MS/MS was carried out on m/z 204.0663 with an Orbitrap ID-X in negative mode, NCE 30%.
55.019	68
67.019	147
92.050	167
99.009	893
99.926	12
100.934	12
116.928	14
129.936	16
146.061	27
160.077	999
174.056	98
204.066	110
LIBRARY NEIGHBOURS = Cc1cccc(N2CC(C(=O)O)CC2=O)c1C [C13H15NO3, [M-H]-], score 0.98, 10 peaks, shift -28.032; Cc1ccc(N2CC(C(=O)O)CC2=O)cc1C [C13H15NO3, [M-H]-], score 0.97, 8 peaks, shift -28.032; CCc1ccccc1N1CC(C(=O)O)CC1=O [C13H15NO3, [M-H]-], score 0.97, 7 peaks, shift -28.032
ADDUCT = [M-H]-
FORMULA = C11H11NO3
FRAGMENTS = 174.056 C10H8NO2-; 160.077 C10H10NO-; 99.009 C4H3O3-; 92.050 C6H6N-; 67.019 C4H3O-
GROUPS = carboxylic acid; lactam; benzene ring
SMILES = O=C(O)C1CC(=O)N(c2ccccc2)C1
